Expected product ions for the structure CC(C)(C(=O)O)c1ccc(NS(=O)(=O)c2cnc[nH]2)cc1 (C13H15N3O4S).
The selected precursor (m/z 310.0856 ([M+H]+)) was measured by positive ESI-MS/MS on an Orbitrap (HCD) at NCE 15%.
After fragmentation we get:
134.096; 24 / 179.094; 71 / 264.080; 100 / 310.085; 74
